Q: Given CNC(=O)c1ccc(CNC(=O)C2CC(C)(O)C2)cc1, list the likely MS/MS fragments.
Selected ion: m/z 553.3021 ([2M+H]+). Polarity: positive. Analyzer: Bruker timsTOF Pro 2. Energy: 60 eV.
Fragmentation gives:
{[91.0556:37] [95.0503:37] [97.0636:26] [120.0815:672] [148.0760:999] [185.0965:29] [202.1224:22] [259.1442:105]}
